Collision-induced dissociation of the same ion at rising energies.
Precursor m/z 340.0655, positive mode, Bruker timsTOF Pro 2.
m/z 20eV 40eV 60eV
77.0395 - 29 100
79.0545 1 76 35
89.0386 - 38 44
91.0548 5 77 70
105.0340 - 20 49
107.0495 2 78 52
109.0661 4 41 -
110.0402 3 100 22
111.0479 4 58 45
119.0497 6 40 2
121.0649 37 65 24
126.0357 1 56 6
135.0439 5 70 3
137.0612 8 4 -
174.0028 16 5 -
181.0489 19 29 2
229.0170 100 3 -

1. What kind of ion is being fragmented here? [M+H]+
2. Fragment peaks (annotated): 229.0170 C9H9O5S+; 174.0028 C6H5FNO2S+; 135.0439 C8H7O2+; 121.0649 C8H9O+; 119.0497 C8H7O+; 110.0402 C6H5FN+; 107.0495 C7H7O+; 105.0340 C7H5O+
3. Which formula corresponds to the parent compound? C15H14FNO5S
4. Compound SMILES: COc1ccc(CC(=O)O)cc1S(=O)(=O)Nc1cccc(F)c1
